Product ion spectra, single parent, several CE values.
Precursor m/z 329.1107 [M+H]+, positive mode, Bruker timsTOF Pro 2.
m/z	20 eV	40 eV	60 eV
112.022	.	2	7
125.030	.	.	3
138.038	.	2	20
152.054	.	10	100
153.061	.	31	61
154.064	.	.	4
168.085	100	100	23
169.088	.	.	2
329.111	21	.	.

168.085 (C9H14NS+) dominates at low energy and 152.054 (C8H10NS+) at high energy.
{"fragments": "168.085 C9H14NS+; 153.061 C8H11NS+; 152.054 C8H10NS+; 138.038 C7H8NS+", "formula": "C13H20N4O2S2", "smiles": "c1sc(C(C)NS(=O)(=O)c2cnn(C)c2)nc1C(C)(C)C"}
